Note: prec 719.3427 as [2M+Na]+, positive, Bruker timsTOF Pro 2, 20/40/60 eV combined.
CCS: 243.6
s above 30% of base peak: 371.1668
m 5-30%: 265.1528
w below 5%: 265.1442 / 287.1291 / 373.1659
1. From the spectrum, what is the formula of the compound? C15H23F3N4O2
2. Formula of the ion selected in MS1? C30H46F6N8NaO4+
